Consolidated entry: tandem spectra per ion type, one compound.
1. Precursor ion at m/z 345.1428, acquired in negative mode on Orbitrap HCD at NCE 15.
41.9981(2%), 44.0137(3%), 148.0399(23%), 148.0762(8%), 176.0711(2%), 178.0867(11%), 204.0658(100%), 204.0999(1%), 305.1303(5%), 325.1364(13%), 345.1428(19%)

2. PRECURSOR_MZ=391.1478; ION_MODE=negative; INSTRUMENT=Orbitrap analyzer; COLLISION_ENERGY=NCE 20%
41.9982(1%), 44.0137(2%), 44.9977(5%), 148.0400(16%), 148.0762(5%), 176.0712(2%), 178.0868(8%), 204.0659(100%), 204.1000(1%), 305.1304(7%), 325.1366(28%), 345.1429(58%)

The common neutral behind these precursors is 346.1501 from 345.1428 as [M-H]-; 346.1496 from 391.1478 as [M+HCOO]-.
Formula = C16H21F3N2O3
Fragments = from the [M-H]- precursor, 325.1364 C16H19F2N2O3-; 204.0658 C11H10NO3-; 178.0867 C10H12NO2-; 148.0762 C9H10NO-; 148.0399 C8H6NO2-
Smiles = CC(C)C(NC(=O)NC1c2ccccc2OCC1CO)C(F)(F)F
